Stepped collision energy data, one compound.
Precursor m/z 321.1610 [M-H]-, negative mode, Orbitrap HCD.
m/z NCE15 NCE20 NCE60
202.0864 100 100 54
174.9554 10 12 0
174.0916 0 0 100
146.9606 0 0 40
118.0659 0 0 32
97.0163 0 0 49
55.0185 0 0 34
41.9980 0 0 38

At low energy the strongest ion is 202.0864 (C12H12NO2-), but at high energy 174.0916 (C11H12NO-) outgrows it.
Which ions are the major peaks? 202.0864 C12H12NO2-; 174.0916 C11H12NO-; 118.0659 C8H8N-; 97.0163 C4H3NO2-; 55.0185 C3H3O-; 41.9980 CNO-
Q: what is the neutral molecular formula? C20H22N2O2
Can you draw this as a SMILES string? Cc1ccc(N2CC(C(=O)NC(C)c3ccccc3)CC2=O)cc1
